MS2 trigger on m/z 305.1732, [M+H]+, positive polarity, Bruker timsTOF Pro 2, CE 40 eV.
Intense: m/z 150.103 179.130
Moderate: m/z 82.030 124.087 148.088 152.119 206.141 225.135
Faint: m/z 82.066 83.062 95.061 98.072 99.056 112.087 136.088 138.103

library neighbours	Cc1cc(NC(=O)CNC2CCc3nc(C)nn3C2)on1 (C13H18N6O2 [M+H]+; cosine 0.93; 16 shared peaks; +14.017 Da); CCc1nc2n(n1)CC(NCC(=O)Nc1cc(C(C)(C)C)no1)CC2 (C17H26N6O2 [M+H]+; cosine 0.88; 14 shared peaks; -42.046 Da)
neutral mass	304.1648
candidate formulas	C13H24F4O3 (-0.8 ppm), C14H20N6O2 (+3.8 ppm), C16H26F2OS (-4.3 ppm); 22 CHNOPSFCl formulas within 10 ppm
formula	C14H20N6O2
fragments	206.141 C10H16N5+; 179.130 C9H15N4+; 152.119 C8H14N3+; 150.103 C8H12N3+; 148.088 C8H10N3+; 124.087 C6H10N3+; 95.061 C5H7N2+; 82.030 C4H4NO+
groups	amide; secondary amine
smiles	CCc1nc2n(n1)CC(NCC(=O)Nc1cc(C)no1)CC2
